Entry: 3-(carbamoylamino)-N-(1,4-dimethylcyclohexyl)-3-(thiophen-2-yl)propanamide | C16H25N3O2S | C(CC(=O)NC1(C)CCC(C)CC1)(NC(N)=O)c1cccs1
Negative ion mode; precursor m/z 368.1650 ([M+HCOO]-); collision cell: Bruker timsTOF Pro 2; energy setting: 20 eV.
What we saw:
{"peaks": {"262.1274": [93, "C15H20NOS-"],"279.1542": [58, "C15H23N2OS-"],"322.1597": [100, "C16H24N3O2S-"]}}
Collision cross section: 186.1
